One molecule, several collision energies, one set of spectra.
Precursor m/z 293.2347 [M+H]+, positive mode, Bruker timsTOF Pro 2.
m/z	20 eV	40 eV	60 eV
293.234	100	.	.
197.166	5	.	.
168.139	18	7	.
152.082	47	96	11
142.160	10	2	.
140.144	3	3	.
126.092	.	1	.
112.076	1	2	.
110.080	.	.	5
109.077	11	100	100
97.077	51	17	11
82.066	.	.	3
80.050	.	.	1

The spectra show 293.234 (C16H29N4O+) as the strongest signal at low energy, with 109.077 (C6H9N2+) taking its place at high energy.
- Candidate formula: C16H28N4O
- Structure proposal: Cc1c(CNC(=O)N2CCCCC2CC(C)C)cnn1C
